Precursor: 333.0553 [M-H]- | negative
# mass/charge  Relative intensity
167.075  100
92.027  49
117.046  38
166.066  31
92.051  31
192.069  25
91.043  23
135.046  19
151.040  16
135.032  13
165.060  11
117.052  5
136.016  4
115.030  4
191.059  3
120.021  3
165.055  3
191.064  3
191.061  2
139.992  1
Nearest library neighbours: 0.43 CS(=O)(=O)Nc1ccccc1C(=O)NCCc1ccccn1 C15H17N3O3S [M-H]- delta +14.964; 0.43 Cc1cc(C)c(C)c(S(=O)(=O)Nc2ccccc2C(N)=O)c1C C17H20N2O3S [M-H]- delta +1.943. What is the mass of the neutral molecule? 334.0623. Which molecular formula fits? C15H14N2O5S. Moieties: ester; amide; methoxy; aniline nitrogen; sulfonamide; benzene ring. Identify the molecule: methyl 4-[(2-carbamoylphenyl)sulfamoyl]benzoate. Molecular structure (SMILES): COC(=O)c1ccc(S(=O)(=O)Nc2ccccc2C(N)=O)cc1. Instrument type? Bruker timsTOF Pro 2. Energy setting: 60 eV. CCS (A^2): 176.0.
